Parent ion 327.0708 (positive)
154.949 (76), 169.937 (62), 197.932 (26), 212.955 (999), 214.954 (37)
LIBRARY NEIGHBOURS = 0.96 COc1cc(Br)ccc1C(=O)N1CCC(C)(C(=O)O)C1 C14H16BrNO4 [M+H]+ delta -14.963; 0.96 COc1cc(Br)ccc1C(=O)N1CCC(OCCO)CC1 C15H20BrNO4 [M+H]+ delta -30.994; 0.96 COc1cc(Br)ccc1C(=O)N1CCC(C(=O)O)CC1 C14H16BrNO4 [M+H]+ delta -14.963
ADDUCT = [M+H]+
FORMULA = C14H19BrN2O2
SMILES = CNC1CCN(C(=O)c2ccc(Br)cc2OC)CC1
INSTRUMENT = Bruker timsTOF Pro 2
COLLISION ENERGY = 40 eV
CCS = 166.5
